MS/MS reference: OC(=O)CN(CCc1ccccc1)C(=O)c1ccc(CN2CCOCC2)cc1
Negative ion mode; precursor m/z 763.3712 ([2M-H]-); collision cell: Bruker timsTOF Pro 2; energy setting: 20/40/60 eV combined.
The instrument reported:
- HIGH, above 30% of base peak: 381.1827
- MID, 5-30%: 233.1299; 245.1299; 277.1204
- LOW, below 5%: 91.0555; 176.1079
Ion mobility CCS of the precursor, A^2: 283.2
